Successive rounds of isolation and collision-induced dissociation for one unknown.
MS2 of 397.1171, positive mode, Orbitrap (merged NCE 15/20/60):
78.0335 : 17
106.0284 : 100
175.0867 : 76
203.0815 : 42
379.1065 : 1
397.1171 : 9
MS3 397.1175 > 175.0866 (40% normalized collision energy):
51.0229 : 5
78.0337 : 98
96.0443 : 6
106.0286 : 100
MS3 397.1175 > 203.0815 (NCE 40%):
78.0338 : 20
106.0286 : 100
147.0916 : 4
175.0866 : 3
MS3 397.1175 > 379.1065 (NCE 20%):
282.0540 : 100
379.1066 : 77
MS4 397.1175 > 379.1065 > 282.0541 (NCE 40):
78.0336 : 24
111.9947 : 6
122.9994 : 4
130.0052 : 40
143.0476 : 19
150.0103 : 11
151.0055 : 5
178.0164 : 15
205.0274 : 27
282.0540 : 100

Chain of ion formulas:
C19H18ClN6O2+ -(C9H7ClN4O)-> C10H11N2O+
C19H18ClN6O2+ -(C8H7ClN4)-> C11H11N2O2+
C19H18ClN6O2+ -(H2O)-> C19H16ClN6O+ -(C5H7NO)-> C14H9ClN5+
{"adduct": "[M+H]+", "formula": "C19H17ClN6O2", "smiles": "C(=O)(Nc1ccn(-c2ncccc2Cl)n1)C1CCCN1C(=O)c1ccncc1"}
